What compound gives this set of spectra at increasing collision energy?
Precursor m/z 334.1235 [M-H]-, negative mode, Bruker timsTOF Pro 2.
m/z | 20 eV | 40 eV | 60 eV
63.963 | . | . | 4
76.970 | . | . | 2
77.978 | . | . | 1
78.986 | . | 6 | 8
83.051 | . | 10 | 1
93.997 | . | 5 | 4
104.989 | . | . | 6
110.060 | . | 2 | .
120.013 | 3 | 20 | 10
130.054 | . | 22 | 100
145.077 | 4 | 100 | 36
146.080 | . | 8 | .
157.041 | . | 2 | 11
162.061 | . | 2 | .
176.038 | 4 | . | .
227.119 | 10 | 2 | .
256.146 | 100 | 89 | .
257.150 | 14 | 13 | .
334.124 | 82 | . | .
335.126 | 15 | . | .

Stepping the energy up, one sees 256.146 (C15H18N3O-) lose its lead to 130.054 (C8H6N2-).
Which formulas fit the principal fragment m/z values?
256.146 C15H18N3O-, 157.041 C9H5N2O-, 145.077 C9H9N2-, 130.054 C8H6N2-, 120.013 C3H6NO2S-
Suggest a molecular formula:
C16H21N3O3S
Output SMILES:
Cn1ccc2ccc(NC(=O)C3CCCN(S(C)(=O)=O)C3)cc21
What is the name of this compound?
1-methanesulfonyl-N-(1-methyl-1H-indol-6-yl)piperidine-3-carboxamide
